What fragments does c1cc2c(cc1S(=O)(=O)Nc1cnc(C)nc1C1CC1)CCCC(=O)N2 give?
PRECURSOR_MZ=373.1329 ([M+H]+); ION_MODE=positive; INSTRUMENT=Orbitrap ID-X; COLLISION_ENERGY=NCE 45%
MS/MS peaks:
large (30-100%):
149.0945 [C8H11N3+]; 148.0867 [C8H10N3+]; 134.0710 [C7H8N3+]
small (0-5%):
107.0602 [C6H7N2+]
